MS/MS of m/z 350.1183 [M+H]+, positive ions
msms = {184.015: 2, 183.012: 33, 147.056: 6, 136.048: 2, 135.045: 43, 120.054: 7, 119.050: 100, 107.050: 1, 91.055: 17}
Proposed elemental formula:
C16H19N3O4S
Fragment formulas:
183.012 C8H7O3S+, 147.056 C8H7N2O+, 119.050 C8H7O+, 91.055 C7H7+
Structure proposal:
O=S(=O)(Nc1nnc(C2CCCCC2)o1)c1ccc2c(c1)CCO2
Known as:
N-(5-cyclohexyl-1,3,4-oxadiazol-2-yl)-2,3-dihydro-1-benzofuran-5-sulfonamide
Instrument:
Bruker timsTOF Pro 2
Which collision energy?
40 eV
Collision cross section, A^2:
185.2
